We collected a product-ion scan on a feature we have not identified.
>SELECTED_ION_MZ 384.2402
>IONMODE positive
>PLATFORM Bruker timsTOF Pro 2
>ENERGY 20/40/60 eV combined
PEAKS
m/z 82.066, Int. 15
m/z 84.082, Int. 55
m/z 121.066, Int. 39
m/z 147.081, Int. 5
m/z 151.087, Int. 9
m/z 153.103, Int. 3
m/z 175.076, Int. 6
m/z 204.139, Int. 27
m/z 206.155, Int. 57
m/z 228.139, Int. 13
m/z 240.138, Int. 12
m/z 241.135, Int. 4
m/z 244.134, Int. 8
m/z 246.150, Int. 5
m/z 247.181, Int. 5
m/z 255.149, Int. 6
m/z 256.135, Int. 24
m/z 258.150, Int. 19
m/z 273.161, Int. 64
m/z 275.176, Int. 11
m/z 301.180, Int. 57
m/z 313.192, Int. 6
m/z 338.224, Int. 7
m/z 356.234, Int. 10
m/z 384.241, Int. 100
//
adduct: [M+H]+
neutral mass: 383.2321
precursor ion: C21H30N5O2+
fragments: 206.155 C13H20NO+; 204.139 C13H18NO+; 121.066 C8H9O+; 84.082 C5H10N+; 82.066 C5H8N+
diagnostic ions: 121.066 = methoxybenzyl, 84.082 = tetrahydropyridinium (piperidine type)
formula: C21H29N5O2
rdbe: 10
groups: amide, methoxy, secondary amine, benzene ring, piperidine
smiles: COc1ccc(CC2CCCCN2C(=O)c2cn(C3CCNCC3)nn2)cc1
